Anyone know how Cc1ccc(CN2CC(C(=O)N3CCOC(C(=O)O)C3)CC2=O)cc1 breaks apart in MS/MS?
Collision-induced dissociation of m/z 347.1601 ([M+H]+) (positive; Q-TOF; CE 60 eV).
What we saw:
77.039 21
79.054 23
103.055 15
105.070 100
